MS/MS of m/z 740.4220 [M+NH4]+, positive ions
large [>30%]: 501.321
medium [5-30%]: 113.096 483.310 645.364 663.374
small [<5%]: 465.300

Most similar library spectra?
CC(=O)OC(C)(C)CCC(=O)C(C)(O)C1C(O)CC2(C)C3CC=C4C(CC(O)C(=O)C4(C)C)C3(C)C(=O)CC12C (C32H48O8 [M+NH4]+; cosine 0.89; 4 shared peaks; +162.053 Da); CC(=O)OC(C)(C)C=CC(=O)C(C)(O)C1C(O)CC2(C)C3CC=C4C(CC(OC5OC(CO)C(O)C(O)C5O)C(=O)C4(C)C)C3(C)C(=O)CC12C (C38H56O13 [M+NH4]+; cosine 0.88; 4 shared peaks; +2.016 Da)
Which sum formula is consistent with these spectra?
C38H58O13
Formula, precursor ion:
C38H62NO13+
Label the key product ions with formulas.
663.374 C36H55O11+, 645.364 C36H53O10+, 501.321 C30H45O6+, 483.310 C30H43O5+, 465.300 C30H41O4+, 113.096 C7H13O+
SMILES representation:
OC(C)(C(=O)CCC(C)(C)OC(C)=O)C1C(O)CC2(C)C3CC=C4C(CC(OC5OC(CO)C(O)C(O)C5O)C(=O)C4(C)C)C3(C)C(=O)CC12C
Substance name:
Arvenin II
Which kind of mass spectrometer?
Orbitrap ID-X
Which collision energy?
15% (normalized)
